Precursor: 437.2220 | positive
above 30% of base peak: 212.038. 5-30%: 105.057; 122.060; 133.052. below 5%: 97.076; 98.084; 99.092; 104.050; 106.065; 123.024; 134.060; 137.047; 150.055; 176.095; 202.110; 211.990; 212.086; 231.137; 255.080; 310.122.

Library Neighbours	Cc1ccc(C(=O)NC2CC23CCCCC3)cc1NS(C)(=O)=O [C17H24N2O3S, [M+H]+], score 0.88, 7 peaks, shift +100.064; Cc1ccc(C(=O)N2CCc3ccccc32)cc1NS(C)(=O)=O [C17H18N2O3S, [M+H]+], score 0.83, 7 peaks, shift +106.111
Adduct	[M+H]+
Formula	C21H32N4O4S
Smiles	Cc1ccc(C(=O)N2CCN(CC(=O)N3CCCCCC3)CC2)cc1NS(C)(=O)=O
Instrument	Orbitrap ID-X
Collision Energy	NCE 60
